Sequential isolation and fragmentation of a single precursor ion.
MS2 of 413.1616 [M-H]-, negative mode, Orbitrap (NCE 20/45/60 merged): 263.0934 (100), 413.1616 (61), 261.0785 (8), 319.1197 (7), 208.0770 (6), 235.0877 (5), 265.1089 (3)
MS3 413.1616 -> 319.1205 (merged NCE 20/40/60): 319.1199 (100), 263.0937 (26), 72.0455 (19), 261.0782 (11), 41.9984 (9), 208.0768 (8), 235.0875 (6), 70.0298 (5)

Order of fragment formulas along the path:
C24H21N4O3- -(C6H6O)-> C18H15N4O2-
FORMULA	C24H22N4O3
SMILES	CC(Oc1ccccc1)C(=O)N1CCc2c(nc3cc(-c4ccccc4)[nH]n3c2=O)C1
NAME	6-(2-phenoxypropanoyl)-2-phenyl-5,6,7,8-tetrahydropyrazolo[1,5-a]pyrido[3,4-d]pyrimidin-9(1H)-one
